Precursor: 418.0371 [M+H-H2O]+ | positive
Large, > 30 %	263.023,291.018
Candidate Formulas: C17H14ClN5O5S (-0.1 ppm), C10H17Cl2F2N9S2 (+2.4 ppm), C15H16ClF5NO4P (-5.0 ppm); 158 CHNOPSFCl formulas within 5 ppm
Formula: C17H14ClN5O5S
Smiles: c1c(Cl)cccc1NC(=O)CSc1nc2[nH]c(=O)c(CCC(=O)O)nc2c(=O)[nH]1
Instrument: Orbitrap ID-X
Collision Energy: merged NCE 20/30/60
